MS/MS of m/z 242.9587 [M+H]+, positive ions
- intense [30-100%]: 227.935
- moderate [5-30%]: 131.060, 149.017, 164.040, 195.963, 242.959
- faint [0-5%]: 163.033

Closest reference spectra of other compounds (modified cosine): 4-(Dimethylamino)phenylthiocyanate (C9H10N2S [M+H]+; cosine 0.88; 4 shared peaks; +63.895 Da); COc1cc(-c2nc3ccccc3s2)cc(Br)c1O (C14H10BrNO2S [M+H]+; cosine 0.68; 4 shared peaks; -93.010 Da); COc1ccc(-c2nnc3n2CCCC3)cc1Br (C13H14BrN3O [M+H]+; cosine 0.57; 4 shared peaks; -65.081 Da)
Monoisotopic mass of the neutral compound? 241.9513
Deduce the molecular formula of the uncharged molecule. C8H7BrN2S
Precursor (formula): C8H8BrN2S+
Top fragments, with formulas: 227.935 C7H5BrN2S+; 195.963 C7H5BrN2+; 164.040 C8H8N2S+; 163.033 C8H7N2S+; 149.017 C7H5N2S+
Number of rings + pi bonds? 6
Structure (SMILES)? CSc1nc2ccc(Br)cc2[nH]1
Instrument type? Orbitrap ID-X
Energy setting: NCE 45
